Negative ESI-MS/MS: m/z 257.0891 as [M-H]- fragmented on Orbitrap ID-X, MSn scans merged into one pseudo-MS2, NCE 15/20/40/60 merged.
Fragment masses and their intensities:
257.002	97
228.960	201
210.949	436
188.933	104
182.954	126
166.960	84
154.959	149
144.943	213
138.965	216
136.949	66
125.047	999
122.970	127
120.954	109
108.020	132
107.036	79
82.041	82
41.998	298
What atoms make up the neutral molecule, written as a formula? C9H14N4O5. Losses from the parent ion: C5H8O4 (an anhydropentose) to 125.047. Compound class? Nucleosides, nucleotides, and analogues > Imidazole ribonucleosides and ribonucleotides. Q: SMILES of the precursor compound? NC(=O)c1ncn(C2OC(CO)C(O)C2O)c1N. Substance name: Acadesine.
